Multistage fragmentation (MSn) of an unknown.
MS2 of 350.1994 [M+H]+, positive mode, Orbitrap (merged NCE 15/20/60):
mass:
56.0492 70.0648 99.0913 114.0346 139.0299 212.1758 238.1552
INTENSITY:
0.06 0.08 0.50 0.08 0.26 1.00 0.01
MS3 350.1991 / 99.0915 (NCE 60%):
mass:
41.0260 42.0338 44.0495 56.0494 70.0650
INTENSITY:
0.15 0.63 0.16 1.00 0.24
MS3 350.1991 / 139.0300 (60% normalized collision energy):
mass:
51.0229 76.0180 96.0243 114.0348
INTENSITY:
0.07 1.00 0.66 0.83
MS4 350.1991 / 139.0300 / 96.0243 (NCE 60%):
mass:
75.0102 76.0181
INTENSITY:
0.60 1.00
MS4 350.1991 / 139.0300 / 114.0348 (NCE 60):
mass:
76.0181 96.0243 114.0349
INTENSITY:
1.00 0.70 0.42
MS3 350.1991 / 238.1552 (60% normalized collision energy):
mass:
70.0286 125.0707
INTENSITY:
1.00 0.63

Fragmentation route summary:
C17H25FN5O2+, minus C12H14FN3O2 gives C5H11N2+
C17H25FN5O2+, minus C11H21N3O gives C6H4FN2O+, minus CHNO gives C5H3FN+
C17H25FN5O2+, minus C5H5FN2 gives C12H20N3O2+
1. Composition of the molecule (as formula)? C17H24FN5O2
2. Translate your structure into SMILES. O=C(CN1CCN(C(=O)Nc2ccc(F)cn2)CC1)N1CCCCC1
